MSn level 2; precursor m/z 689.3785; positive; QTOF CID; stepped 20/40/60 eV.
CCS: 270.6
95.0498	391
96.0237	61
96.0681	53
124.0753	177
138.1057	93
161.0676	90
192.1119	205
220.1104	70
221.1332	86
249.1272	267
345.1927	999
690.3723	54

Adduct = [2M+H]+
Formula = C18H24N4O3
Fragments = 345.1927 C18H25N4O3+; 192.1119 C10H14N3O+; 95.0498 C6H7O+
Smiles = Cc1ccoc1CN(C)C(=O)C1CC(=O)N(C)C1c1cnn(C)c1C
